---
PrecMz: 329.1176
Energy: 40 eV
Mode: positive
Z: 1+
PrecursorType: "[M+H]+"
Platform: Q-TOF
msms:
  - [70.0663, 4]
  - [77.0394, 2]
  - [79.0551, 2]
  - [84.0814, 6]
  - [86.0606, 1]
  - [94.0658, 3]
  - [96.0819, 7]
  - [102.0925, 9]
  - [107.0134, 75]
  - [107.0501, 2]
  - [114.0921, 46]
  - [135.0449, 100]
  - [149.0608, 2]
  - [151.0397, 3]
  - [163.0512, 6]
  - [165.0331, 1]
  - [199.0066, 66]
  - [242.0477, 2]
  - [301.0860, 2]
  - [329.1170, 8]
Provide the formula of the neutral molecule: C14H20N2O5S. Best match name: N-[(1,4-oxazepan-2-yl)methyl]-2,3-dihydro-1,4-benzodioxine-5-sulfonamide. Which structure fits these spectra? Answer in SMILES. O=S(=O)(NCC1CNCCCO1)c1cccc2c1OCCO2.
